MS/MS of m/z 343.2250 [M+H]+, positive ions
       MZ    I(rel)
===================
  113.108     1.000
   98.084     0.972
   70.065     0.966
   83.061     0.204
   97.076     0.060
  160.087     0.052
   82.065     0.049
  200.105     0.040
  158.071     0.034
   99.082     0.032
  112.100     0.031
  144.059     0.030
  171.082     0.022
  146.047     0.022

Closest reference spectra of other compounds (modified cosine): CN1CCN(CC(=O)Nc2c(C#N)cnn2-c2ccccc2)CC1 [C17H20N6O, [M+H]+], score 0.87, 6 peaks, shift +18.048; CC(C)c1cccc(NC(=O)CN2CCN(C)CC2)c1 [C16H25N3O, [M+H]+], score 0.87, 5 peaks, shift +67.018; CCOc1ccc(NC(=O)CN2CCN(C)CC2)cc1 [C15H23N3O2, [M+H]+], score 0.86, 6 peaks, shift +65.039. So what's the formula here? C18H26N6O. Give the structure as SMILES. CN1CCN(CC(=O)N2CCN(c3cccc4[nH]ncc34)CC2)CC1. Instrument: Bruker timsTOF Pro 2. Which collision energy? 60 eV. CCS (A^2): 191.2.
